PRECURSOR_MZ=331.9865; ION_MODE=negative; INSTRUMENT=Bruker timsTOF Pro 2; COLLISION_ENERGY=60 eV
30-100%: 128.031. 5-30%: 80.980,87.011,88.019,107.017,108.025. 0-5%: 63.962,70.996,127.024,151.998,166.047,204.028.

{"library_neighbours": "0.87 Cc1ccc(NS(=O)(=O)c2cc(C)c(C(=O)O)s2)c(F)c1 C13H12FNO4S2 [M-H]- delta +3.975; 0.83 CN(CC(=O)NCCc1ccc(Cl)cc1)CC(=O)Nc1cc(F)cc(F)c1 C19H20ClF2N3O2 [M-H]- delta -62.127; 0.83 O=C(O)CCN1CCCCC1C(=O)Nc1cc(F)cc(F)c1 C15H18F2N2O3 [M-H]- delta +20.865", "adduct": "[M-H]-", "neutral_mass": "332.9941", "candidate_formulas": "C12H9F2NO4S2 (-1.0 ppm), C9H2F3N5O6 (-5.8 ppm), C7H7ClF3N5O3S (+8.3 ppm); 89 CHNOPSFCl formulas within 10 ppm", "formula": "C12H9F2NO4S2", "smiles": "Cc1cc(S(=O)(=O)Nc2c(F)cccc2F)sc1C(=O)O", "name": "5-[(2,6-difluorophenyl)sulfamoyl]-3-methylthiophene-2-carboxylic acid"}
